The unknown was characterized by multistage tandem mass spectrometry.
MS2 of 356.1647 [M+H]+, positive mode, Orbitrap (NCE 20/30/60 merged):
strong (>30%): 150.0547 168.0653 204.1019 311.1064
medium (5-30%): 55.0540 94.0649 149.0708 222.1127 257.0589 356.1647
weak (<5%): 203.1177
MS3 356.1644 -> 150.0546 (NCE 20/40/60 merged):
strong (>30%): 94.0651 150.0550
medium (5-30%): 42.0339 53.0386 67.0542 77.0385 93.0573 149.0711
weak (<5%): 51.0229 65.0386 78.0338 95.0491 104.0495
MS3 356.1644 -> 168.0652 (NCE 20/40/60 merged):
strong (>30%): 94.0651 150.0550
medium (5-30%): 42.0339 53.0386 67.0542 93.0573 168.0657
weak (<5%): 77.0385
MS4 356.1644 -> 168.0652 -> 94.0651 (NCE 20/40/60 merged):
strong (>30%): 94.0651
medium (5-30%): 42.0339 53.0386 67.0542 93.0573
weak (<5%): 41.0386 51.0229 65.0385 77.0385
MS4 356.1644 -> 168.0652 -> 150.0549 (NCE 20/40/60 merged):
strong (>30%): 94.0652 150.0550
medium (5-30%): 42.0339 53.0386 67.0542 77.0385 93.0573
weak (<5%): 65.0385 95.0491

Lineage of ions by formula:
C16H26N3O4S+ -(C8H18N2O2S)-> C8H8NO2+
Q: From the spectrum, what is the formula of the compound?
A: C16H25N3O4S
Q: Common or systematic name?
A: 1-(cyclopropylmethyl)-N-[2-(dimethylsulfamoyl)ethyl]-4,6-dimethyl-2-oxo-1,2-dihydropyridine-3-carboxamide
Q: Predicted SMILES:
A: O=S(=O)(CCNC(=O)c1c(C)cc(C)n(CC2CC2)c1=O)N(C)C
